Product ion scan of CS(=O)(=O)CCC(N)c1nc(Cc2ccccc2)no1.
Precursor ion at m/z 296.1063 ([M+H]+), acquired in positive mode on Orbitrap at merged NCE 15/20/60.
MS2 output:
low abundance, up to 5% | 106.0647, 161.0706, 133.0756
less abundant, 5 to 30% | 91.0538, 296.1064
abundant, over 30% | 56.0492, 136.0422
